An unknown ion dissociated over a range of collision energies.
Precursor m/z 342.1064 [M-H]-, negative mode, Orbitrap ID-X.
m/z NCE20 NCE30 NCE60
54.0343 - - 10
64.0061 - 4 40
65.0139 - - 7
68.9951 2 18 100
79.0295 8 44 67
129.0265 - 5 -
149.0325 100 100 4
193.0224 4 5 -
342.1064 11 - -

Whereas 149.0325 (C5H4F3N2-) is the most intense fragment under gentle conditions, 68.9951 (CF3-) prevails under harsh ones.
{"fragments": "149.0325 C5H4F3N2-, 79.0295 C4H3N2-, 68.9951 CF3-", "formula": "C15H16F3N3O3", "smiles": "COc1ccc(CNC(=O)c2cc(C(F)(F)F)nn2C)c(OC)c1", "name": "N-[(2,4-dimethoxyphenyl)methyl]-1-methyl-3-(trifluoromethyl)-1H-pyrazole-5-carboxamide"}
